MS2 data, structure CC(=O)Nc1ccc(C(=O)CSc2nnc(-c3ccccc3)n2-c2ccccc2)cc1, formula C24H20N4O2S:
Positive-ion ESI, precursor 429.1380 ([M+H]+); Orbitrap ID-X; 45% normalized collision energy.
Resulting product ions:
103.054 34 C8H7+
104.049 13 C7H6N+
105.033 25 C7H5O+
106.065 100 C7H8N+
120.044 10 C7H6NO+
131.060 39
148.076 8 C9H10NO+
149.017 8
159.055 33
162.055 13 C9H8NO2+
166.032 9 C8H8NOS+
222.102 59 C14H12N3+
252.059 31 C14H10N3S+
253.067 9
254.074 16 C14H12N3S+
266.074 8 C15H12N3S+
294.070 32 C16H12N3OS+
387.127 8 C22H19N4OS+
411.127 4 C24H19N4OS+
429.137 14 C24H21N4O2S+
